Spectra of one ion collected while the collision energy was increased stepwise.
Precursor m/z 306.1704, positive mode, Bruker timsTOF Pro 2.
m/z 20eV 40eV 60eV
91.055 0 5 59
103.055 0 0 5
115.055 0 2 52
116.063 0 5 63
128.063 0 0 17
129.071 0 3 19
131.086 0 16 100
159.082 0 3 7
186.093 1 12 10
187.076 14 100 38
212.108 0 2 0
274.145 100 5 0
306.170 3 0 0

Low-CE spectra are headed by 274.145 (C16H20NO3+); high-CE spectra are headed by 131.086 (C10H11+).
Precursor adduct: [M+H]+. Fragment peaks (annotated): 274.145 C16H20NO3+, 187.076 C12H11O2+, 186.093 C12H12NO+, 131.086 C10H11+, 129.071 C10H9+, 128.063 C10H8+, 116.063 C9H8+, 115.055 C9H7+. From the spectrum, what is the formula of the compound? C17H23NO4. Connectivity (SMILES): Cc1ccc(C)c2oc(C(=O)NC(COC)COC)c(C)c12.
